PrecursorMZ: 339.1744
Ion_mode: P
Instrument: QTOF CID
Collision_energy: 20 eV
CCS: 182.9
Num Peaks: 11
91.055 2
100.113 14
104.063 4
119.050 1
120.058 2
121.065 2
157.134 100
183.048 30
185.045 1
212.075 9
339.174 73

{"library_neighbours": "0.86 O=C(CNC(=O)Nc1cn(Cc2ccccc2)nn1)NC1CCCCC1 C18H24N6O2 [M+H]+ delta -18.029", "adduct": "[M+H]+", "candidate_formulas": "C17H26N2O3S (+2.1 ppm), C15H31O4PS (-2.8 ppm), C20H22F4 (+4.0 ppm), C18H19FN6 (+4.7 ppm), C17H26F4S (-5.9 ppm); 44 CHNOPSFCl formulas within 10 ppm", "formula": "C17H26N2O3S", "fragments": "183.048 C9H11O2S+; 157.134 C8H17N2O+; 100.113 C6H14N+", "rdbe": "6", "groups": "amide, sulfone, secondary amine, benzene ring, piperidine", "smiles": "CC1CCCN(C(=O)CNC(CS(C)(=O)=O)c2ccccc2)C1"}
